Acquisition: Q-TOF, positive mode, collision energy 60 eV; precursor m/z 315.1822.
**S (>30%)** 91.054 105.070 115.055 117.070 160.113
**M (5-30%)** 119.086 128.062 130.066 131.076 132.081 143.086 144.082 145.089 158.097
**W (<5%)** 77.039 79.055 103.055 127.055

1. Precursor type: [M+H]+
2. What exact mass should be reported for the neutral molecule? 314.1743
3. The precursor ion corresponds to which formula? C17H23N4O2+
4. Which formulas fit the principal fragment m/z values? 160.113 C11H14N+; 130.066 C9H8N+; 128.062 C10H8+; 119.086 C9H11+; 117.070 C9H9+; 115.055 C9H7+; 105.070 C8H9+; 91.054 C7H7+
5. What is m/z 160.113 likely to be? C11H14N+
6. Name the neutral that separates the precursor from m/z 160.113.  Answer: C6H9N3O2
7. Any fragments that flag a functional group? 91.054 = benzyl/tropylium
8. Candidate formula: C17H22N4O2
9. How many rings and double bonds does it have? 9
10. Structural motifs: amide, tertiary amine, benzene ring
11. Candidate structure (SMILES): Cc1noc(C(C)NC(=O)C(C)N2CCc3ccccc3C2)n1
12. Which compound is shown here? N-[1-(3-methyl-1,2,4-oxadiazol-5-yl)ethyl]-2-(1,2,3,4-tetrahydroisoquinolin-2-yl)propanamide
